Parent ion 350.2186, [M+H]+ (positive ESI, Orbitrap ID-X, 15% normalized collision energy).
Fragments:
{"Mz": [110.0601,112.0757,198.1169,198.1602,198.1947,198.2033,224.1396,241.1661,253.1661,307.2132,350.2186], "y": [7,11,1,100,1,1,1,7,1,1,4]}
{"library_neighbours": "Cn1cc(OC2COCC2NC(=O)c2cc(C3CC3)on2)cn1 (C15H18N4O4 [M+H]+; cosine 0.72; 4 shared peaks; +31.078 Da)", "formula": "C17H27N5O3", "smiles": "C1CCN(C(=O)N2CCN(C(=O)NCc3cnc(CC)o3)CC2)CC1"}
